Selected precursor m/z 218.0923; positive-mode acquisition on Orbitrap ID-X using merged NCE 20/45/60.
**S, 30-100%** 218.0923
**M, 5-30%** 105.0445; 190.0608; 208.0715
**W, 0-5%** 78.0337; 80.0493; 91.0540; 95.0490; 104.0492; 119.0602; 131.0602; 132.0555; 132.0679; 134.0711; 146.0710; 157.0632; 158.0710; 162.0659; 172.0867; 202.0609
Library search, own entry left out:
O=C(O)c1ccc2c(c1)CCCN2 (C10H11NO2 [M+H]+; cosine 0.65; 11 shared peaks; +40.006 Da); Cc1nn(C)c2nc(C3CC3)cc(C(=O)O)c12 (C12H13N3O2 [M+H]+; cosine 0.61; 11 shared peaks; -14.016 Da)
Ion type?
[M+H]+
Formula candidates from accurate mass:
C11H11N3O2 (-0.5 ppm), C8H15ClF3N (+2.4 ppm), C6H12ClN7 (+3.5 ppm), C6H14F3N3S (-4.7 ppm)
Q: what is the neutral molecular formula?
C11H11N3O2
Annotate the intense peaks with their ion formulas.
202.0609 C10H8N3O2+; 190.0608 C9H8N3O2+; 172.0867 C10H10N3+
Proposed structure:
Cn1ncc2c(C(=O)O)cc(C3CC3)nc21
